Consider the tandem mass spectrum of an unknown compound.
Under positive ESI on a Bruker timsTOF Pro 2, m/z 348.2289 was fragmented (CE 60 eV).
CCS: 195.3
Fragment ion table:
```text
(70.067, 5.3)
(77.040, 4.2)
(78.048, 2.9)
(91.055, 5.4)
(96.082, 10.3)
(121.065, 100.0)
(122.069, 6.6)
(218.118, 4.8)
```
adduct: [M+H]+
fragments: 218.118 C13H16NO2+; 121.065 C8H9O+; 96.082 C6H10N+; 91.055 C7H7+; 77.040 C6H5+; 70.067 C4H8N+
formula: C19H29N3O3
groups: amide, methoxy, tertiary amine, benzene ring, piperidine
smiles: c1cc(OC)ccc1CC(=O)NC1CCN(CC(=O)NC(C)C)CC1
